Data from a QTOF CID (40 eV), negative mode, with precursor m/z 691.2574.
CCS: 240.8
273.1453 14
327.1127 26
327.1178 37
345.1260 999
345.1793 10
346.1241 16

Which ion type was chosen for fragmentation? [2M-H]-
What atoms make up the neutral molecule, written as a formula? C18H19FN2O4
Fragment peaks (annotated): 345.1260 C18H18FN2O4-
Unsaturation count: 10
